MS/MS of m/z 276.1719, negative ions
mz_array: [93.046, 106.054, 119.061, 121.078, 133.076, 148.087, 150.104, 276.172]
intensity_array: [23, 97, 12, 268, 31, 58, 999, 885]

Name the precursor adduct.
[M-H]-
Neutral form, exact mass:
277.1790
Which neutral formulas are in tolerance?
C15H23N3O2 (+0.5 ppm), C8H23N9S (-1.9 ppm), C10H24ClN7 (+3.6 ppm), C8H20FN9O (+6.1 ppm); 8 CHNOPSFCl formulas within 10 ppm
From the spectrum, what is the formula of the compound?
C15H23N3O2
State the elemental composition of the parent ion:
C15H22N3O2-
Major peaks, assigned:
150.104 C8H12N3-; 148.087 C8H10N3-; 133.076 C8H9N2-; 121.078 C7H9N2-; 106.054 C6H6N2-
Record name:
4-(1H-imidazol-2-yl)-1-(2-methyloxane-3-carbonyl)piperidine
Q: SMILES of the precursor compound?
CC1OCCCC1C(=O)N1CCC(c2ncc[nH]2)CC1
Instrument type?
Bruker timsTOF Pro 2
Which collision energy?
stepped 20/40/60 eV
Collision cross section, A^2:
171.8
